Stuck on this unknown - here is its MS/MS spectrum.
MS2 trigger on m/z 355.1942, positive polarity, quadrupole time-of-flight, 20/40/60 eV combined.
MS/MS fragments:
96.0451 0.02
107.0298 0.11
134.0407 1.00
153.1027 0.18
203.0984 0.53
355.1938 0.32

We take [M+H]+, so the intact neutral weighs 355.1942 - 1.0073 = 354.1869 Da.
Of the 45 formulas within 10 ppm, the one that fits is C20H23FN4O (+3.8 ppm, RDBE 11).
Candidate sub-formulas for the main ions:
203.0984 C12H12FN2+, loss of C8H12N2O
153.1027 C8H13N2O+, loss of C12H11FN2
134.0407 C8H5FN+, loss of C12H19N3O
107.0298 C7H4F+, loss of C13H20N4O
The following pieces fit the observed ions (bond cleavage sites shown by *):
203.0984 *C1CCN(Cc2cccc(C#N)c2F)C1
153.1027 *Oc1ccnc(CN(C)C)c1
134.0407 *Cc1cccc(C#N)c1F
107.0298 *Cc1cccc(*)c1F
Spectrum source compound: CN(C)Cc1cc(OC2CCN(Cc3cccc(C#N)c3F)C2)ccn1, C20H23FN4O.
The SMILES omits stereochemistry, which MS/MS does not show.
